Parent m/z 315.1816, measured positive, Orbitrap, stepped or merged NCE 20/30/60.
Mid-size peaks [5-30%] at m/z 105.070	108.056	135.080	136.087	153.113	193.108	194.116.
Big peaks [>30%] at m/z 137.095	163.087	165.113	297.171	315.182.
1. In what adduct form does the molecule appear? [M+H]+
2. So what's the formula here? C17H22N4O2
3. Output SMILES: CCn1cc(C=NNC(=O)COc2cccc(C)c2C)c(C)n1
